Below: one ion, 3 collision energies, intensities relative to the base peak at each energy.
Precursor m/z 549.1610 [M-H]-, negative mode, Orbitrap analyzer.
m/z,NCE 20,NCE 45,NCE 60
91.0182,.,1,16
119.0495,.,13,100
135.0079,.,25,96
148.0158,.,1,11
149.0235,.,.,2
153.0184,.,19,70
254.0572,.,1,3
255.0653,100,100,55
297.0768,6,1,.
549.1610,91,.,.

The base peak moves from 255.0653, C15H11O4-, at the lowest energy to 119.0495, C8H7O-, at the highest.
Which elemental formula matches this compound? C26H30O13. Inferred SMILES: O=C(C=Cc1ccc(OC2OC(CO)C(O)C(O)C2OC2OCC(O)(CO)C2O)cc1)c1ccc(O)cc1O. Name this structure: Isoliquiritin apioside.
